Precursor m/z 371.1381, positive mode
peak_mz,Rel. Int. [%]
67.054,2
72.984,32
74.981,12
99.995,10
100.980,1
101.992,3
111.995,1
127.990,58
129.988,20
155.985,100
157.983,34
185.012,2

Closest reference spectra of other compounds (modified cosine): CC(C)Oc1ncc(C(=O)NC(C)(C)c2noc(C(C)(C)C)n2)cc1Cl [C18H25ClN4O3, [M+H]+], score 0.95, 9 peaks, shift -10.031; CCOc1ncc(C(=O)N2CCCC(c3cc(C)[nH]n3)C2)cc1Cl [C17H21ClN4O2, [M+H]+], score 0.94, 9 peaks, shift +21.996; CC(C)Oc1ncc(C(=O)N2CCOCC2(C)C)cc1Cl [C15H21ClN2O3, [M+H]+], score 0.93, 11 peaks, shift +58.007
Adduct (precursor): [M+H]+
Determine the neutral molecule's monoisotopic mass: 370.1295
Which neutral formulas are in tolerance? C11H18F4N8S (-0.8 ppm), C10H21Cl2FN10 (-0.9 ppm), C17H23ClN2O5 (+3.4 ppm), C9H22ClF3N6O4 (-9.4 ppm), C17H26ClF3OS (-9.9 ppm); 107 CHNOPSFCl formulas within 10 ppm
Empirical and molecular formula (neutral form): C17H23ClN2O5
Fragment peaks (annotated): 155.985 C6H3ClNO2+; 127.990 C5H3ClNO+; 99.995 C4H3ClN+
Can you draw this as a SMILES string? CC(C)Oc1ncc(C(=O)N(CCC(=O)O)C2CCOCC2)cc1Cl
MS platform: Bruker timsTOF Pro 2
Collision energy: 60 eV
CCS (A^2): 190.3
